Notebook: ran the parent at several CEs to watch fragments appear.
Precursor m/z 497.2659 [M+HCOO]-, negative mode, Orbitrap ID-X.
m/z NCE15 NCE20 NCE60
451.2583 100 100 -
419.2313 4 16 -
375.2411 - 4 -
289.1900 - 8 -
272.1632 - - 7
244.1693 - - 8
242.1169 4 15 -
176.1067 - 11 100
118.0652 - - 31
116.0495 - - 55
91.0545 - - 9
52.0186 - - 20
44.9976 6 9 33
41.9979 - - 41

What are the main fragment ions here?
451.2583 C27H35N2O4-; 52.0186 C3H2N-; 44.9976 CHO2-; 41.9979 CNO-
What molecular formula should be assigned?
C27H36N2O4
Q: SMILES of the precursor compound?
COC(=O)C(Cc1ccccc1)NC(=O)C(CC(C)C)NC(=O)c1ccc(C(C)(C)C)cc1
